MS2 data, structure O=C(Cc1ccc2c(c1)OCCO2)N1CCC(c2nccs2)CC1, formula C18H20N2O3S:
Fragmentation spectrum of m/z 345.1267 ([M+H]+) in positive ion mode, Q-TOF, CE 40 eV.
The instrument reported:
peak	peak_mz	Rel. Int. %	ion
1	149.0600	100	C9H9O2+
2	169.0797	80	C8H13N2S+
3	152.0532	20	C8H10NS+
4	167.0642	16	C8H11N2S+
5	126.0375	3	C6H8NS+
6	123.0449	3	C7H7O2+
7	82.0659	3	C5H8N+
8	121.0651	3	C8H9O+
9	140.0536	2	C7H10NS+
Ion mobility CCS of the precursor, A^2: 183.1
